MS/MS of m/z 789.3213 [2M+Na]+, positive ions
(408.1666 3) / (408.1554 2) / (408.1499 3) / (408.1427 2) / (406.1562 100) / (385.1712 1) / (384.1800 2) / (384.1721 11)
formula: C21H25N3O2S
fragments: 406.1562 C21H25N3NaO2S+
rdbe: 11
instrument: Bruker timsTOF Pro 2
collision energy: 20 eV
ccs: 282.3
